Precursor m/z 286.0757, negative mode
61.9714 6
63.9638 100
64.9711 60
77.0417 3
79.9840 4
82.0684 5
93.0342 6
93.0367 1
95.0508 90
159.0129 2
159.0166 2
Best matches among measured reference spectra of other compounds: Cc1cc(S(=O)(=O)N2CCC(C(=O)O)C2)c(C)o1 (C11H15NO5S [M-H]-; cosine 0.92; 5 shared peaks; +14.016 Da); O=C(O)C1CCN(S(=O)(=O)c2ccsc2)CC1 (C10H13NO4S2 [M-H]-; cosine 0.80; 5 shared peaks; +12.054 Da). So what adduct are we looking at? [M-H]-. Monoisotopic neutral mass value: 287.0827. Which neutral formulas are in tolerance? C12H17NO5S (+0.8 ppm), C9H15F2NO7 (+4.6 ppm), C8H10F5N5O (+8.4 ppm), C11H20Cl2FNO2 (-8.8 ppm); 36 CHNOPSFCl formulas within 10 ppm. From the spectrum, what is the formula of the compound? C12H17NO5S. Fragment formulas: 95.0508 C6H7O-, 64.9711 HO2S-, 63.9638 O2S-. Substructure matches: carboxylic acid; sulfonamide; pyrrolidine; furan. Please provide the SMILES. Cc1cc(S(=O)(=O)N2CC(C)C(C(=O)O)C2)c(C)o1. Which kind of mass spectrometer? Bruker timsTOF Pro 2. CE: 60 eV. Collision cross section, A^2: 162.8.
